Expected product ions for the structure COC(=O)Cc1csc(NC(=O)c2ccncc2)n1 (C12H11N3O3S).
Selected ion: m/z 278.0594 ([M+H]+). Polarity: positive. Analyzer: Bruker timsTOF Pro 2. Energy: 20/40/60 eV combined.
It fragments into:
78.034 8
79.042 17
80.050 10
106.029 22
131.061 2
138.997 18
159.056 2
190.044 3
191.028 4
218.039 69
260.050 3
278.061 100
